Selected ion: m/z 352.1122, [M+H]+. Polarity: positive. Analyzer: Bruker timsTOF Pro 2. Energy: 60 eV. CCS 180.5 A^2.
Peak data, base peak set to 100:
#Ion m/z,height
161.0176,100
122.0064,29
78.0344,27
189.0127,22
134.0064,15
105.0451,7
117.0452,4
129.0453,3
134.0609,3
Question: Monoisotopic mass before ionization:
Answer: 351.1041
Question: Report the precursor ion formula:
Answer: C19H18N3O2S+
Question: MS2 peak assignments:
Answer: 189.0127 C9H5N2OS+, 161.0176 C8H5N2S+, 78.0344 C5H4N+
Question: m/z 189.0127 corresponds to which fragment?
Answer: C9H5N2OS+
Question: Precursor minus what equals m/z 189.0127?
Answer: C10H13NO
Question: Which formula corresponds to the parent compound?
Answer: C19H17N3O2S
Question: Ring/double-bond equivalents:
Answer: 13
Question: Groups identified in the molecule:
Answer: amide, benzene ring, pyridine, thiazole
Question: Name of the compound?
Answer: 2,6-dimethyl-4-[2-(pyridin-2-yl)-1,3-thiazole-4-carbonyl]-3,4-dihydro-2H-1,4-benzoxazine
Question: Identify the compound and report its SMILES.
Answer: Cc1ccc2c(c1)N(C(=O)c1csc(-c3ccccn3)n1)CC(C)O2
